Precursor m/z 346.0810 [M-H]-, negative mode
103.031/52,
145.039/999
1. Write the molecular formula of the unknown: C17H12F3N3O2
2. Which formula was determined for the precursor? C17H11F3N3O2-
3. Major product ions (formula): 145.039 C8H5N2O-
4. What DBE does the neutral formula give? 12
5. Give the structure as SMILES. FC(F)(F)C(NC(=O)c1cc(-c2cccnc2)on1)c1ccccc1
6. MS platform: Bruker timsTOF Pro 2
7. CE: 20 eV
8. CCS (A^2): 185.8
